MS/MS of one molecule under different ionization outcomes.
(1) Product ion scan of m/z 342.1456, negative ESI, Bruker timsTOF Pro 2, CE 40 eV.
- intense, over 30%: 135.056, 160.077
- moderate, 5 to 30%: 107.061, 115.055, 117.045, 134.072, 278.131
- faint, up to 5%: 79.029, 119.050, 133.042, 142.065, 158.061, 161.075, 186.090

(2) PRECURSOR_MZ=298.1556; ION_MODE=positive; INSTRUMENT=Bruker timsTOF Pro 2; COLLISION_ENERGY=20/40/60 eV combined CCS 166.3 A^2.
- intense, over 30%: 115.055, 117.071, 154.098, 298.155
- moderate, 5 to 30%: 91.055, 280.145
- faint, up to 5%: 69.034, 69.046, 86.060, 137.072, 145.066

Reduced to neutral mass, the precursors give 297.1474 from 342.1456 as [M+HCOO]-, 297.1483 from 298.1556 as [M+H]+.
FORMULA: C17H19N3O2
FRAGMENTS: from the [M+HCOO]- precursor, 278.131 C17H16N3O-, 160.077 C10H10NO-, 135.056 C7H7N2O-, 117.045 C7H5N2-, 107.061 C6H7N2-
SMILES: O=C(NC1CC(O)C1n1cccn1)C1Cc2ccccc2C1
